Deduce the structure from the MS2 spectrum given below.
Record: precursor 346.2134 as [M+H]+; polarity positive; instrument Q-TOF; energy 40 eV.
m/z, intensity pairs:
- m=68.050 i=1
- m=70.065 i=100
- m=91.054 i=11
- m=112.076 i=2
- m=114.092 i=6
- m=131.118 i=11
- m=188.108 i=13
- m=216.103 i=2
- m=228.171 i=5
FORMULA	C19H27N3O3
SMILES	CN1CCOC(CNC(=O)C2CCCN2C(=O)Cc2ccccc2)C1
